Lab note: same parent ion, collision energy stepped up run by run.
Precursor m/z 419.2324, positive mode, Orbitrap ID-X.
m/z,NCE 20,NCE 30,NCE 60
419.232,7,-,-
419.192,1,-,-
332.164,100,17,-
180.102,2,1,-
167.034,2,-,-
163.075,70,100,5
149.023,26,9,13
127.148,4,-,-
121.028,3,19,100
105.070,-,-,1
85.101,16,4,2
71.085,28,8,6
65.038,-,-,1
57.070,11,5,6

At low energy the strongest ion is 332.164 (C22H22NO2+), but at high energy 121.028 (C7H5O2+) outgrows it.
1. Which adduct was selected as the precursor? [M+H]+
2. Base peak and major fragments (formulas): 332.164 C22H22NO2+; 163.075 C10H11O2+; 121.028 C7H5O2+; 57.070 C4H9+
3. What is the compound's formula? C26H30N2O3
4. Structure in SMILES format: CC(C)Oc1ccc(C(=O)NCC(c2cccc3ccccc23)N2CCOCC2)cc1
